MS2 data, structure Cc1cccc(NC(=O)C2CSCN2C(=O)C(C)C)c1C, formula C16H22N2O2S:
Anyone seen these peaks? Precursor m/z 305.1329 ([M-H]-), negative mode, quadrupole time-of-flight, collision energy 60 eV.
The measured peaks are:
Abundant (above 30% of base peak): m/z 120.0812 112.0764
Less abundant (5-30%): m/z 85.0657 84.9748
Low abundance (below 5%): m/z 126.0539 103.0213 146.0613
CCS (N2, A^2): 184.8
